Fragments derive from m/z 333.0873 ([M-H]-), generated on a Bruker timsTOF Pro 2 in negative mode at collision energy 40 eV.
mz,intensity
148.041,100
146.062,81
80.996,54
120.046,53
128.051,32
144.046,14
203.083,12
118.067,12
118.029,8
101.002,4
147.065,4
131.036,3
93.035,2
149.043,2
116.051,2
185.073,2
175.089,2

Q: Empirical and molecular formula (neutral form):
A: C14H14F4N2O3
Q: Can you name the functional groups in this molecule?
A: amide, lactam, benzene ring
Q: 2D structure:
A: O=C1COc2ccccc2N1CCCNC(=O)C(F)(F)C(F)F
